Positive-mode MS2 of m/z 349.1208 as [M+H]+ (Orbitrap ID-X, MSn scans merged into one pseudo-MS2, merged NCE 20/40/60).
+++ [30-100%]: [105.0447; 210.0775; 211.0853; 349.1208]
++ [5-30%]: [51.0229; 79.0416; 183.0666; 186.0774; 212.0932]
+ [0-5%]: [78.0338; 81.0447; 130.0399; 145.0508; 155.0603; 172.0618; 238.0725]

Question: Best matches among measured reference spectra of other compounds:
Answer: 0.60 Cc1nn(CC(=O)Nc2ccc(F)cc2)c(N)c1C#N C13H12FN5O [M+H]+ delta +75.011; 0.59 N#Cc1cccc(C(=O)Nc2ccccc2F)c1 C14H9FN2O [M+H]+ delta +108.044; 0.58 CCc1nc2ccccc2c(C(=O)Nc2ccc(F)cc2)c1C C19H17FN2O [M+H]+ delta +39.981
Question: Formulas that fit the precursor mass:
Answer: C18H13FN6O (+0.1 ppm), C17H23ClF2OS (+2.6 ppm), C16H23F2O2PS (+3.1 ppm), C13H13F5N6 (+3.8 ppm); 48 CHNOPSFCl formulas within 5 ppm
Question: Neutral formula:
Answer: C18H13FN6O
Question: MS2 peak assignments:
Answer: 238.0725 C12H8N5O+, 212.0932 C11H10N5+, 210.0775 C11H8N5+, 145.0508 C7H5N4+, 78.0338 C5H4N+
Question: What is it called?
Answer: N-(4-fluorophenyl)-7-methyl-2-(3-pyridinyl)[1,2,4]triazolo[1,5-a]pyrimidine-6-carboxamide
Question: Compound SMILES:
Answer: Cc1c(C(=O)Nc2ccc(F)cc2)cnc2nc(-c3cccnc3)nn12
